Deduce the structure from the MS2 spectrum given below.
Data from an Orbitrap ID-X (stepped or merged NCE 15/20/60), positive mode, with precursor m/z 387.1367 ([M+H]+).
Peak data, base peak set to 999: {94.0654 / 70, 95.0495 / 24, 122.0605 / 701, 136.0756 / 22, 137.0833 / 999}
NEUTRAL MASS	386.1300
FORMULA	C20H22N2O4S
SMILES	C1Cc2ccc(S(=O)(=O)N(C)c3ccccc3OC)cc2N1C(=O)C1CC1
